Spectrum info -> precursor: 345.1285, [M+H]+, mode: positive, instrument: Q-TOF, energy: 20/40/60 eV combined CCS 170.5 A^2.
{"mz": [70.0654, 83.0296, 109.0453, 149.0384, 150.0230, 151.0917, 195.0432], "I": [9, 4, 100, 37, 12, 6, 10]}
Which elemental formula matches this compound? C15H21FN2O4S
Propose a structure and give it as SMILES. CCC(Cc1ccc(F)cc1)NS(=O)(=O)N1CCCC1C(=O)O
